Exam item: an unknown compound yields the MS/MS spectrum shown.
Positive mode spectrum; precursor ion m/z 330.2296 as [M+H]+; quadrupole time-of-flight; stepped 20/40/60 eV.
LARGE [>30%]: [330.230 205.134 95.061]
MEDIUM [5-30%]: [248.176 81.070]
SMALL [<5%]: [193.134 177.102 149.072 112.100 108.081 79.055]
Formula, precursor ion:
C18H28N5O+
List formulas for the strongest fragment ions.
248.176 C14H22N3O+, 205.134 C12H17N2O+, 108.081 C7H10N+, 95.061 C5H7N2+, 81.070 C6H9+
How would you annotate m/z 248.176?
C14H22N3O+
Assign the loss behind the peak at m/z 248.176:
C4H6N2
Molecular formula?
C18H27N5O
Double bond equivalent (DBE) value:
8
Substructures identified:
amide; tertiary amine; nitrile; imidazole
Deduced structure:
Cn1ccnc1CN1CCCN(C(=O)C2(C#N)CCCCC2)CC1
